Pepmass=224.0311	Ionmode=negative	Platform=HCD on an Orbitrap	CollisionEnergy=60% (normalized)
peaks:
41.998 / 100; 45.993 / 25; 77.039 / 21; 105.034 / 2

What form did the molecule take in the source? [M-H]-. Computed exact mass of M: 225.0386. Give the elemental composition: C8H7N3O5. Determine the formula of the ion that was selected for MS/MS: C8H6N3O5-. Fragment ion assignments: 45.993 NO2-, 41.998 CNO-. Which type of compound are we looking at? Benzene and substituted derivatives / Toluenes. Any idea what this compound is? dinitolmide. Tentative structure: Cc1c(C(N)=O)cc([N+](=O)[O-])cc1[N+](=O)[O-].
